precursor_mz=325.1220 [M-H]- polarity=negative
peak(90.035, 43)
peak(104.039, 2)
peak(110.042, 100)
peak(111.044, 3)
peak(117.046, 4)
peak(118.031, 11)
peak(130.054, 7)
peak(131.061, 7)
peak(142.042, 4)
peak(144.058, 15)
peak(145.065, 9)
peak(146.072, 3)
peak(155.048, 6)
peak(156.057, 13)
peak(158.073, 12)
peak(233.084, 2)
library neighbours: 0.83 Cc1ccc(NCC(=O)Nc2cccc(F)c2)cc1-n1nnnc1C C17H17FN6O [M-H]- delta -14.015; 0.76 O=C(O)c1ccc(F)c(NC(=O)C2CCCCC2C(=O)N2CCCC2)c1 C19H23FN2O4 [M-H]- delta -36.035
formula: C16H15FN6O
fragments: 142.042 C8H4N3-, 131.061 C8H7N2-, 118.031 C7H4NO-, 117.046 C7H5N2-, 110.042 C6H5FN-, 90.035 C6H4N-
smiles: Cc1nnnn1-c1cccc(NCC(=O)Nc2ccccc2F)c1
instrument: Bruker timsTOF Pro 2
collision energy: 60 eV
ccs: 181.1
